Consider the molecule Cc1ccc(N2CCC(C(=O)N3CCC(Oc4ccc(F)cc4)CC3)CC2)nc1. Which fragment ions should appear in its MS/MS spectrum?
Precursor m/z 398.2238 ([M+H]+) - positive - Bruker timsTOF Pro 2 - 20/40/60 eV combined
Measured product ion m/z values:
Mz 92.050 Int 6
Mz 109.076 Int 5 "C6H9N2+"
Mz 121.077 Int 59
Mz 135.092 Int 7 "C8H11N2+"
Mz 147.092 Int 14
Mz 173.108 Int 10 "C11H13N2+"
Mz 175.123 Int 29 "C11H15N2+"
Mz 185.108 Int 6 "C12H13N2+"
Mz 203.118 Int 64 "C12H15N2O+"
Mz 398.226 Int 100 "C23H29FN3O2+"
